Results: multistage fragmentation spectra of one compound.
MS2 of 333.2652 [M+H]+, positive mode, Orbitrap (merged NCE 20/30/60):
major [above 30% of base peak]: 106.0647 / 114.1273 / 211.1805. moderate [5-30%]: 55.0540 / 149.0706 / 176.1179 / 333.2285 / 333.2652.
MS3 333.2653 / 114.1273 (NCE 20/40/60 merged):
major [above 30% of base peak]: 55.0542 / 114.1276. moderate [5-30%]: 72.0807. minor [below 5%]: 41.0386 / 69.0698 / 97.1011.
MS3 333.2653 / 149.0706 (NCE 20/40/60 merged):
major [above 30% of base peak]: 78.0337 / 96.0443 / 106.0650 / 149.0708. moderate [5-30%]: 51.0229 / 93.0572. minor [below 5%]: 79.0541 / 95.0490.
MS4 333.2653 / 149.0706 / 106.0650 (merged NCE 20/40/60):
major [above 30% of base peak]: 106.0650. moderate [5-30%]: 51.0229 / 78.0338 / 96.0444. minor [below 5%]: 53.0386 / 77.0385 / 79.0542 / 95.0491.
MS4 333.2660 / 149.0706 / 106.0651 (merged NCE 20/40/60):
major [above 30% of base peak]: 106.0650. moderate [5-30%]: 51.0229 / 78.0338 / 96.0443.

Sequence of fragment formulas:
C19H33N4O+, minus C12H17N3O gives C7H16N+
C19H33N4O+, minus C11H24N2 gives C8H9N2O+, minus CHNO gives C7H8N+
C19H33N4O+, minus C11H24N2 gives C8H9N2O+, minus CHNO gives C7H8N+
Q: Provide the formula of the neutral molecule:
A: C19H32N4O
Q: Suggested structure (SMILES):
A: CC1CC(C)CN(C(C)(C)CNC(=O)NCCc2ccccn2)C1
